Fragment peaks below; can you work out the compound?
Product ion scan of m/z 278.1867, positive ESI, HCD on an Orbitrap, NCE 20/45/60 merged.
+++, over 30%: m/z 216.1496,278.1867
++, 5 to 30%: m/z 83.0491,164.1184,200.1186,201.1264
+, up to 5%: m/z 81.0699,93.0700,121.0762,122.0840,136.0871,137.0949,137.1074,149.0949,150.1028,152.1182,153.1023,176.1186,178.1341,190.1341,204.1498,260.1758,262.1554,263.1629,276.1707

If [M+H]+ is correct, the neutral compound is 278.1867 - 1.0073 = 277.1794 Da.
Within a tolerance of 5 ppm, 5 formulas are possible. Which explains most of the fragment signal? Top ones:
C8H23N9S -1.0 ppm, 12%
C15H23N3O2 +1.4 ppm, 96%
C12H24FN3O3 -2.7 ppm, 8%
C10H24ClN7 +4.5 ppm, 3%
C13H28NO3P -4.5 ppm, 8%
m/z 216.1496: C13H18N3+ (C15H23N3O2); unassigned (C8H23N9S).
Fragment-based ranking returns C15H23N3O2; error = +1.4 ppm, RDBE = 6.
Subformula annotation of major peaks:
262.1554 C14H20N3O2+, loss of CH4
260.1758 C15H22N3O+, loss of water (H2O)
216.1496 C13H18N3+, loss of C2H6O2
200.1186 C12H14N3+, loss of C3H10O2
164.1184 C9H14N3+, loss of C6H10O2
122.0840 C7H10N2+, loss of C8H14NO2
83.0491 C5H7O+, loss of C10H17N3O
This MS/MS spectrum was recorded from Cc1cc(C(C)C)nc(N2CCC(CC(=O)O)CC2)n1, which has the formula C15H23N3O2.
